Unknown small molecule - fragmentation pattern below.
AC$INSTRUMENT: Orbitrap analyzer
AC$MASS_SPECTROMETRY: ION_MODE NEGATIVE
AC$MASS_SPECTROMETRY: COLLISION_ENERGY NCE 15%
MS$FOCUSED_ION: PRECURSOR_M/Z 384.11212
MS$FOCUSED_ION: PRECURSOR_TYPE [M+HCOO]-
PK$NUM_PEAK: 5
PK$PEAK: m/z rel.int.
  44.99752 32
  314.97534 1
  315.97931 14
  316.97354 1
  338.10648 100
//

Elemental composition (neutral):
C19H18ClN3O
Functional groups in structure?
amide; benzene ring; pyridine; aryl chloride
Enter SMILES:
CCn1cc(-c2ccc(Cl)cc2)cc1C(=O)NCc1cccnc1
Chemical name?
4-(4-CHLOROPHENYL)-1-ETHYL-N-[(PYRIDIN-3-YL)METHYL]-1H-PYRROLE-2-CARBOXAMIDE
